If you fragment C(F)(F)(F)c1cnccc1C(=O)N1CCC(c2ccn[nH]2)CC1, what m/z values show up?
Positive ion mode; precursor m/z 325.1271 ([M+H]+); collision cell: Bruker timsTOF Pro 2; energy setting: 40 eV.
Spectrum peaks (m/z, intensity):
- dominant: 174.0167 [C7H3F3NO+]; 146.0218 [C6H3F3N+]; 135.0923; 107.0609 [C6H7N2+]
- intermediate: 81.0455; 285.1150 [C15H14FN4O+]; 183.0371 [C8H5F2N2O+]; 148.0373 [C6H5F3N+]; 131.0246 [C7H3N2O+]; 95.0609 [C5H7N2+]; 305.1215 [C15H15F2N4O+]; 108.0813 [C7H10N+]; 80.0504; 133.0765 [C8H9N2+]; 120.0686 [C7H8N2+]; 265.1094 [C15H13N4O+]
